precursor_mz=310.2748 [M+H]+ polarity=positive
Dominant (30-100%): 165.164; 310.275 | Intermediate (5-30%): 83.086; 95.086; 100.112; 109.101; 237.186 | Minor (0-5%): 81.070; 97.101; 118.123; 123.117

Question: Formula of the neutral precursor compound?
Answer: C19H35NO2
Question: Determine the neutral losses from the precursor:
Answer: C4H11N (diethylamine) to 237.186
Question: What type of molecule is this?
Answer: Carboxylic acid derivatives
Question: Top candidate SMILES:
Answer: CCN(CC)CCOC(=O)C1(C2CCCCC2)CCCCC1
Question: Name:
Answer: dicyclomine
Question: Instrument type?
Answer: Orbitrap ID-X
Question: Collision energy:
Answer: NCE 20
